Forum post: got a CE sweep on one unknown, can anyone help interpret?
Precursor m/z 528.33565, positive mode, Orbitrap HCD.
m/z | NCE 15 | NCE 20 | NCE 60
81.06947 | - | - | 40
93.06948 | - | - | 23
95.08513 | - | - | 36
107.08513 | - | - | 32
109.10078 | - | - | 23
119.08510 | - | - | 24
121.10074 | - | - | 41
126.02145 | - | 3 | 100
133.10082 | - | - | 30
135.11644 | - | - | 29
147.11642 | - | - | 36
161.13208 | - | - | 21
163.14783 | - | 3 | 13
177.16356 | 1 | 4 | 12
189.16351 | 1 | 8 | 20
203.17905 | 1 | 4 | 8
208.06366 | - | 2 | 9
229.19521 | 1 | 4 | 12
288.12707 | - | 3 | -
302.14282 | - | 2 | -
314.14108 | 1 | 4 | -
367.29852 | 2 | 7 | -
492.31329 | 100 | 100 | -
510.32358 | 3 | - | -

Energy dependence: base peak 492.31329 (C28H46NO4S+) at low CE -> 126.02145 (C2H8NO3S+) at high CE.
Ion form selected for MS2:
[M+H]+
Top-ranked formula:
C28H49NO6S
Enter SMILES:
CCC1C(O)C2C3CCC(C(C)CCC(=O)NCCS(=O)(=O)O)C3(C)CCC2C2(C)CCC(O)CC12
Name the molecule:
Tauro-Obeticholic acid
